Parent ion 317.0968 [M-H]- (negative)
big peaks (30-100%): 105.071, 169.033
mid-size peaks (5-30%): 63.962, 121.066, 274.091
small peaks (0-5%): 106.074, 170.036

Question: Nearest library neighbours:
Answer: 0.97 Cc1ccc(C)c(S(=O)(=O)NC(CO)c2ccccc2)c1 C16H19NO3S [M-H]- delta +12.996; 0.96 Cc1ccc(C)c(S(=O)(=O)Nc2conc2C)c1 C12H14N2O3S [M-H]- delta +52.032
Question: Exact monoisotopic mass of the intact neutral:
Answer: 318.1038
Question: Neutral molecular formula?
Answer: C16H18N2O3S
Question: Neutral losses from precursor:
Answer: CHNO (isocyanic acid) to 274.091
Question: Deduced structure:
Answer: Cc1ccc(S(=O)(=O)NC(C(N)=O)c2ccccc2)c(C)c1
Question: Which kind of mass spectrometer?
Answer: Bruker timsTOF Pro 2
Question: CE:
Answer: 40 eV
Question: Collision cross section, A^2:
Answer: 170.9
